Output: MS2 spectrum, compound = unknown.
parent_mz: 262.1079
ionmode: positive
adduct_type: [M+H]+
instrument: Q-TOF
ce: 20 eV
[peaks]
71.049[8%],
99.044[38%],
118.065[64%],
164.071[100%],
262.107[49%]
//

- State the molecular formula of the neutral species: C14H15NO4
- SMILES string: O=C(O)C1CN(C(=O)C2CCOC2)c2ccccc21
